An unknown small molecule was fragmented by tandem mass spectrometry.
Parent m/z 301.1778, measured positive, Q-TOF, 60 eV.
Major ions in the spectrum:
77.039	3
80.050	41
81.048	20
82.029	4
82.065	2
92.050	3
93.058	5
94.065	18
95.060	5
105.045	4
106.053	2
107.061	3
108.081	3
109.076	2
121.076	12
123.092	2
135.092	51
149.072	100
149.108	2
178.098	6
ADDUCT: [M+NH4]+
FORMULA: C15H17N5O
SMILES: Cn1ccnc1C1OCCC1CNc1cnccc1C#N
